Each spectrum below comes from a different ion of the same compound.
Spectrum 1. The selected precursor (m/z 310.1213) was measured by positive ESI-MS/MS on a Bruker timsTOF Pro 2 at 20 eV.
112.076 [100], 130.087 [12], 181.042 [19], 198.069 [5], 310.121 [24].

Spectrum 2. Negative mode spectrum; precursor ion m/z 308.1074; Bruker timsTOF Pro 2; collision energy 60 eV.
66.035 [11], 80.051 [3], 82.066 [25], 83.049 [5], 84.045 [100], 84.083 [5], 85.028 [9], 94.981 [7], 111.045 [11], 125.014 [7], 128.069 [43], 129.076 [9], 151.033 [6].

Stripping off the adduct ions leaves 309.1140 from 310.1213 as [M+H]+, 309.1147 from 308.1074 as [M-H]-.
Which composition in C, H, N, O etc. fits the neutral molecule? C16H20ClNO3
Fragment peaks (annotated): from the [M-H]- precursor, 111.045 C6H7O2-; 85.028 C4H5O2-; 84.045 C4H6NO-; 82.066 C5H8N-; 66.035 C4H4N-
2D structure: C1C(CC(=O)O)CC1NC(=O)CCCc1ccc(Cl)cc1
